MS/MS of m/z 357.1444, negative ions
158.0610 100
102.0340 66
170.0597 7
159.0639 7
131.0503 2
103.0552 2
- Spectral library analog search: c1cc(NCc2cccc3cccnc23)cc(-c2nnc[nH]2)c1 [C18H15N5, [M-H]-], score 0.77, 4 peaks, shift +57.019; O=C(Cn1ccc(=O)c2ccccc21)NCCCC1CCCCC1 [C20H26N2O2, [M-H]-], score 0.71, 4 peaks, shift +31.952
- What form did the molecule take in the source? [M-H]-
- Computed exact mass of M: 358.1529
- State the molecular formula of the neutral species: C19H22N2O5
- Fragment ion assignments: 170.0597 C11H8NO-; 158.0610 C10H8NO-
- Best-matching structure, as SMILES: O=C(O)CC1CN(C(=O)CCc2nc(C)c(-c3ccccc3)o2)CCO1
- Instrument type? Bruker timsTOF Pro 2
- Which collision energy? 60 eV
- Collision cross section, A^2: 198.6
